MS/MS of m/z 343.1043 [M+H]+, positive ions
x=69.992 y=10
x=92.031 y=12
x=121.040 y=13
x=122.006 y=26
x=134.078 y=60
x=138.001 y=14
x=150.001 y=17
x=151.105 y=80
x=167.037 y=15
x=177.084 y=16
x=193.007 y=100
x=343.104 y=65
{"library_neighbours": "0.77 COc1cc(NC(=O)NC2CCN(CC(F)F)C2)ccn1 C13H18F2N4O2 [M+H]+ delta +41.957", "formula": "C14H16F2N4O2S", "groups": "tertiary amine; urea; pyrrolidine; thiophene", "smiles": "O=C(Nc1cc(-c2cccs2)on1)NC1CCN(CC(F)F)C1", "name": "3-[1-(2,2-difluoroethyl)pyrrolidin-3-yl]-1-[5-(thiophen-2-yl)-1,2-oxazol-3-yl]urea", "instrument": "Bruker timsTOF Pro 2", "collision_energy": "stepped 20/40/60 eV", "ccs": "180.3"}
